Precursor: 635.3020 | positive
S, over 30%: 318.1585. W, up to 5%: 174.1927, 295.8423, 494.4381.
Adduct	[2M+H]+
Formula	C15H19N5O3
Instrument	Bruker timsTOF Pro 2
Collision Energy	20 eV
Ccs	256.9
